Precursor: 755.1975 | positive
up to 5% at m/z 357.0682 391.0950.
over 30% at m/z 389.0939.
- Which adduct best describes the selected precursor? [2M+Na]+
- what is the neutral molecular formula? C20H18N2O3S
- MS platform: Bruker timsTOF Pro 2
- Collision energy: 20/40/60 eV combined
- CCS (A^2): 261.6
